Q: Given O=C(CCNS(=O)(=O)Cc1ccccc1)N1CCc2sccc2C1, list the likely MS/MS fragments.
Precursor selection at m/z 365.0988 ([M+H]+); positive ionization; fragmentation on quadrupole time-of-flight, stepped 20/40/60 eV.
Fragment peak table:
91.0548=999 "C7H7+"
301.1374=296
182.0641=197 "C9H12NOS+"
120.0813=120
140.0535=115 "C7H10NS+"
111.0268=84 "C6H7S+"
365.0988=54 "C17H21N2O3S2+"
194.0639=37 "C10H12NOS+"
138.0379=35 "C7H8NS+"
230.1004=25
123.0270=24 "C7H7S+"
166.0330=21 "C8H8NOS+"
Collision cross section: 183.4
